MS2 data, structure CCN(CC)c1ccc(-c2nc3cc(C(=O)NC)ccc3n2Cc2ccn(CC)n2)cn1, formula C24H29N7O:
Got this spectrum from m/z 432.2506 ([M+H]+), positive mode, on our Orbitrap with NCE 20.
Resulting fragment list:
abundant, 30-100%: 109.075	432.251
less abundant, 5-30%: 375.230	401.209
low abundance, 0-5%: 119.085	293.140
